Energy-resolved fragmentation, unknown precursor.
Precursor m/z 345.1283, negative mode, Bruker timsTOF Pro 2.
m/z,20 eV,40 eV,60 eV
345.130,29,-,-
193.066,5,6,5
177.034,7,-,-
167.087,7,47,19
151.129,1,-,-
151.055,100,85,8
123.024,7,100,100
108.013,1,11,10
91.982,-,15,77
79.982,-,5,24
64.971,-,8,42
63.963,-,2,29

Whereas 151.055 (C4H11N2O2S-) is the most intense fragment under gentle conditions, 123.024 (C2H7N2O2S-) prevails under harsh ones.
- Name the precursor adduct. [M-H]-
- Dominant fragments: 167.087 C13H11-; 151.055 C4H11N2O2S-; 123.024 C2H7N2O2S-; 108.013 C2H6NO2S-; 91.982 CH2NO2S-; 79.982 H2NO2S-; 64.971 HO2S-; 63.963 O2S-
- Based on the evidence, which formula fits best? C18H22N2O3S
- Name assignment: 2-{[1,1'-biphenyl]-4-yl}-N-(2-ethanesulfonamidoethyl)acetamide
- Identify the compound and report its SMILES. N(CCNS(=O)(=O)CC)C(=O)Cc1ccc(-c2ccccc2)cc1
